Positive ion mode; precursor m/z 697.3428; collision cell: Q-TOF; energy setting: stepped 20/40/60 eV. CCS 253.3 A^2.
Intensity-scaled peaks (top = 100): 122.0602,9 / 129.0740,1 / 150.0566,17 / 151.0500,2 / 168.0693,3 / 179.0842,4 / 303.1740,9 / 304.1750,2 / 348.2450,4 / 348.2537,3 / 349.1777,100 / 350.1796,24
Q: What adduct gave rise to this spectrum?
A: [2M+H]+
Q: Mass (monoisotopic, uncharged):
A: 348.1685
Q: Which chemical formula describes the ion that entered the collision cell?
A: C36H49N4O10+
Q: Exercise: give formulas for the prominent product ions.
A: 349.1777 C18H25N2O5+, 150.0566 C8H8NO2+, 122.0602 C7H8NO+
Q: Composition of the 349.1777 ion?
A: C18H25N2O5+
Q: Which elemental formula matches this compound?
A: C18H24N2O5
Q: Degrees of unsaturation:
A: 8
Q: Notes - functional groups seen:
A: carboxylic acid; amide; pyridine; piperidine
Q: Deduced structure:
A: CCOc1cccnc1C(=O)N1CCC(C2CCC(C(=O)O)O2)CC1
